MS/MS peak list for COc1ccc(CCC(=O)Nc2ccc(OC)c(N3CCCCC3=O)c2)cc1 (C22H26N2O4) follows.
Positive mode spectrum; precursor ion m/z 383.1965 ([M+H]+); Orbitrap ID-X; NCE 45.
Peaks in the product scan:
[121.0645,1000] [122.0595,22] [135.0800,37] [160.0754,87] [165.1020,23] [175.0865,21] [177.1020,36] [203.1177,110] [206.1048,63] [221.1284,308] [327.1702,34] [365.1854,56] [383.1965,36]
